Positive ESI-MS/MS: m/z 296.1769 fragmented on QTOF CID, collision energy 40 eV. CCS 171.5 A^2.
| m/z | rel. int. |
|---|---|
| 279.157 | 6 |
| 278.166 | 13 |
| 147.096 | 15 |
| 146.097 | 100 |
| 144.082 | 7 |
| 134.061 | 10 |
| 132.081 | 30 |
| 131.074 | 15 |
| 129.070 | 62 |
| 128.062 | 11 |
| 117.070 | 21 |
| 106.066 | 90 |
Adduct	[M+H]+
Formula	C18H21N3O
Name	3-ethyl-N-[(1,2,3,4-tetrahydroisoquinolin-1-yl)methyl]pyridine-2-carboxamide
Smiles	CCc1cccnc1C(=O)NCC1NCCc2ccccc21
